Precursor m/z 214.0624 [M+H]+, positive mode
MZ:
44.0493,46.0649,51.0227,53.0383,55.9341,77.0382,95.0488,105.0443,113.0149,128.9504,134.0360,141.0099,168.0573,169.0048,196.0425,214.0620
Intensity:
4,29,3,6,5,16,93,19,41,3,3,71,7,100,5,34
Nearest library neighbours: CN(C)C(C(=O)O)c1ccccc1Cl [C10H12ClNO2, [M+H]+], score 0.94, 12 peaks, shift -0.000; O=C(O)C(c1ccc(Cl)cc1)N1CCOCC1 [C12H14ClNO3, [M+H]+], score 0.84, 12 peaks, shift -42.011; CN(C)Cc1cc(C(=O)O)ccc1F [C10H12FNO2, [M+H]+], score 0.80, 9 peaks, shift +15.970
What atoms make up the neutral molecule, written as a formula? C10H12ClNO2
Any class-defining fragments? 77.0382 = phenyl
Report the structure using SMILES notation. CN(C)C(C(=O)O)c1ccc(Cl)cc1
Instrument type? Orbitrap ID-X
Collision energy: stepped or merged NCE 20/30/60
